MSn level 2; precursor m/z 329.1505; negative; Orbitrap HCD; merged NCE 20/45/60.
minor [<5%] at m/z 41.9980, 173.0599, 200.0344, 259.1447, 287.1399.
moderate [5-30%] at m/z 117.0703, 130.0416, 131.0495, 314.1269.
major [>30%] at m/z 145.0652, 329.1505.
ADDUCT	[M-H]-
NEUTRAL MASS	330.1580
PRECURSOR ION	C18H21N2O4-
FRAGMENTS	145.0652 C10H9O-, 131.0495 C9H7O-, 117.0703 C9H9-
FORMULA	C18H22N2O4
RDBE	9
GROUPS	lactam, ketone, tertiary amine, benzene ring, morpholine
NAME	4-Acetyl-3-hydroxy-1-(2-morpholin-4-yl-ethyl)-5-phenyl-1,5-dihydro-pyrrol-2-one
SMILES	C(CN1CCOCC1)N1C(=O)C(O)=C(C(C)=O)C1c1ccccc1
